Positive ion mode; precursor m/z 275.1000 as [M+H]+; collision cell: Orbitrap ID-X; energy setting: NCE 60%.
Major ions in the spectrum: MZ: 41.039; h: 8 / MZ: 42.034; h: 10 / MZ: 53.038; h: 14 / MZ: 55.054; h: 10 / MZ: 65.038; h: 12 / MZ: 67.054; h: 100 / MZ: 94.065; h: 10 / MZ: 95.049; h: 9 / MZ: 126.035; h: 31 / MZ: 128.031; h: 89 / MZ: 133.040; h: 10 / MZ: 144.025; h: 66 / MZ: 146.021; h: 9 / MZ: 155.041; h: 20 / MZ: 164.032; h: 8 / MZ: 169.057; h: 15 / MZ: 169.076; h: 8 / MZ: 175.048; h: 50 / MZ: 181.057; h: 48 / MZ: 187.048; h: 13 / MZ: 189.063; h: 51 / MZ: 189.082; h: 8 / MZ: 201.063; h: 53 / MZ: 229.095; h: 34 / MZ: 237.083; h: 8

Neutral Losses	C3H6O2 (C3H6O2 (methyl acetate or propionic acid)) to 201.063
Formula	C12H13F3N2O2
Smiles	O=C(O)C1CCCN(c2ncccc2C(F)(F)F)C1
